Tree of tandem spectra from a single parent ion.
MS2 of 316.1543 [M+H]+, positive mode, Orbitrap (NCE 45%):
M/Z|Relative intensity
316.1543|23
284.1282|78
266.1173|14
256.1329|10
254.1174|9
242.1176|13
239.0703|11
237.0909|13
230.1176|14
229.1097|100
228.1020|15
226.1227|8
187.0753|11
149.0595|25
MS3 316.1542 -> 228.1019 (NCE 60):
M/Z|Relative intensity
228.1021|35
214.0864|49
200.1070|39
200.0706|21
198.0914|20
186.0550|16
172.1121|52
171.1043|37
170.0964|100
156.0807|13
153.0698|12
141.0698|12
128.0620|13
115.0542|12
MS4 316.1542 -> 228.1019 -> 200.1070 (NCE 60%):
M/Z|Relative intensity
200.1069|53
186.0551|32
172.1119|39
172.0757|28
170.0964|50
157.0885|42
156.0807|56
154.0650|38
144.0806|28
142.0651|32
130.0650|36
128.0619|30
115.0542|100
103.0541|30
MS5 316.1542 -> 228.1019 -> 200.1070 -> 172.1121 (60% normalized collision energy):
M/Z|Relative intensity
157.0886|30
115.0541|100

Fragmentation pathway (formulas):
C18H22NO4+ -(C4H8O2)-> C14H14NO2+ -(CO)-> C13H14NO+ -(CO)-> C12H14N+
1. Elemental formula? C18H21NO4
2. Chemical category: Cephalotaxus alkaloids
3. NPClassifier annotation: Alkaloids / Tyrosine alkaloids / Cephalotaxus alkaloids
4. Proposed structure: C1(O)C(OC)=CC23CCCN2CCc2cc4c(cc2C13)OCO4
5. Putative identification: Cephalotaxine
6. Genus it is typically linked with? Cephalotaxus
